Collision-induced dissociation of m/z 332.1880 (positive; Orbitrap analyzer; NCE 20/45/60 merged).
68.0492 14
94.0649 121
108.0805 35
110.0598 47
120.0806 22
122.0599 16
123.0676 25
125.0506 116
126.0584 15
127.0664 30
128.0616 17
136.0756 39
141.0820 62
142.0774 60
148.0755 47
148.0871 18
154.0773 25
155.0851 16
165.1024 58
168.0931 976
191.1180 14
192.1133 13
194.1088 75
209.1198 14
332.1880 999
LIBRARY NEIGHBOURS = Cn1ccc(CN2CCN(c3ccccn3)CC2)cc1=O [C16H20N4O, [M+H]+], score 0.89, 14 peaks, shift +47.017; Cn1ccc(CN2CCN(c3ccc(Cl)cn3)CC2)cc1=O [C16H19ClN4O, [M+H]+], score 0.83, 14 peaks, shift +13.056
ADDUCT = [M+H]+
CANDIDATE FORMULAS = C17H22FN5O (-0.3 ppm), C17H30FNS2 (+1.1 ppm), C20H21N5 (+3.1 ppm); 12 CHNOPSFCl formulas within 5 ppm
FORMULA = C17H22FN5O
FRAGMENTS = 168.0931 C8H11FN3+, 125.0506 C6H6FN2+, 94.0649 C6H8N+
GROUPS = tertiary amine; pyridine; piperazine; pyrimidine; aryl fluoride
SMILES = Cc1nc(C)c(F)c(N2CCN(Cc3ccn(C)c(=O)c3)CC2)n1
NAME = 4-{[4-(5-fluoro-2,6-dimethylpyrimidin-4-yl)piperazin-1-yl]methyl}-1-methyl-1,2-dihydropyridin-2-one
